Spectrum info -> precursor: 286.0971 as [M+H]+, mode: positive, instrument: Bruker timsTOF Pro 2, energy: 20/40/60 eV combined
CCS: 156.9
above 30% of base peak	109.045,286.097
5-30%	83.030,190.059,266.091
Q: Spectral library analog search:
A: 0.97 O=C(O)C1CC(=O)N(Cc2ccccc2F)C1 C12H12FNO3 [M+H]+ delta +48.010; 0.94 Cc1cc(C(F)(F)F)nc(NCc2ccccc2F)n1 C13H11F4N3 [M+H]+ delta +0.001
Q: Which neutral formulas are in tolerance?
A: C9H17ClFN3O4 (+2.3 ppm), C13H11F4N3 (+3.2 ppm), C7H13F2N5O5 (+4.7 ppm), C9H20ClN3O3S (-5.5 ppm), C9H19NO7S (+5.6 ppm); 32 CHNOPSFCl formulas within 10 ppm
Q: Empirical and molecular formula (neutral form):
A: C13H11F4N3
Q: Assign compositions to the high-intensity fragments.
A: 266.091 C13H11F3N3+, 190.059 C7H7F3N3+, 109.045 C7H6F+
Q: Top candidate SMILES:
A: Cc1cc(C(F)(F)F)nc(NCc2ccc(F)cc2)n1
Q: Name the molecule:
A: N-[(4-fluorophenyl)methyl]-4-methyl-6-(trifluoromethyl)pyrimidin-2-amine
